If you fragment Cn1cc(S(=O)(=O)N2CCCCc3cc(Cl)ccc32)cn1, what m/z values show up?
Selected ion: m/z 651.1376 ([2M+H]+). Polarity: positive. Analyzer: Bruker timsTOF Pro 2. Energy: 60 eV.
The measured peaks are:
TALL at m/z 147.0226 180.0587 181.0656 326.0724.
MEDIUM at m/z 145.0909.
Ion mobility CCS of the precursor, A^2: 245.2
